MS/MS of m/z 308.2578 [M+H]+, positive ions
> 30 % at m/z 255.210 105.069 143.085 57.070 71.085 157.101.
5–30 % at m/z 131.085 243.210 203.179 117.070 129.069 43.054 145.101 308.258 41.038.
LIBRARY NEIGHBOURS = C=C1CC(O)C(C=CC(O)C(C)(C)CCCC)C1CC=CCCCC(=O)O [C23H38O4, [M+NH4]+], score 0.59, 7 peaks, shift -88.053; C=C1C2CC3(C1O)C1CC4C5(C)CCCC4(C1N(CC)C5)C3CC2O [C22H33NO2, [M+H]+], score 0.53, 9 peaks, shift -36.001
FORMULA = C19H33NO2
PRECURSOR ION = C19H34NO2+
FRAGMENTS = 255.210 C19H27+, 143.085 C11H11+, 105.069 C8H9+
DIAGNOSTIC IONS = 57.070 = butyl cation
CLASS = Organonitrogen compounds / Amines
NAME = Fingolimod
SMILES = CCCCCCCCc1ccc(CCC(N)(CO)CO)cc1
INSTRUMENT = Orbitrap ID-X
COLLISION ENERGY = NCE 30%
